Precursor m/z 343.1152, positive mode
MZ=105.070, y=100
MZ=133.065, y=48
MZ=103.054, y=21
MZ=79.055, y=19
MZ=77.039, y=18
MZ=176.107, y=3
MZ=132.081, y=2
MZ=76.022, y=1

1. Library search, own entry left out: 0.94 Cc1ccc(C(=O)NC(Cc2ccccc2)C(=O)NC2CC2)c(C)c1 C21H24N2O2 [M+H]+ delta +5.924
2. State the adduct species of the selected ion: [M+H]+
3. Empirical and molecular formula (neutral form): C15H22N2O3S2
4. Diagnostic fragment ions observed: 77.039 = phenyl
5. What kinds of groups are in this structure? amide, sulfonamide, thioether, benzene ring
6. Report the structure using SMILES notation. C1CSCCN1S(=O)(=O)CCNC(=O)c1cc(C)cc(C)c1
7. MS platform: Bruker timsTOF Pro 2
8. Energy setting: 60 eV
9. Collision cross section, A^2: 183.5
